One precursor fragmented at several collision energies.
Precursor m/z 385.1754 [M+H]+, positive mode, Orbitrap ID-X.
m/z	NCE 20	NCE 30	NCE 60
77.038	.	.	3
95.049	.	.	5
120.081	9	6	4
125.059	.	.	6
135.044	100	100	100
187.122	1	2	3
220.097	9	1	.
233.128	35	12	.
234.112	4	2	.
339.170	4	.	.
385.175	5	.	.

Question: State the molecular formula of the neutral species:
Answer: C21H24N2O5
Question: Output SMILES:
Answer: C(=O)(O)C(Cc1ccccc1)NC(=O)CCCNC(=O)c1ccc(OC)cc1
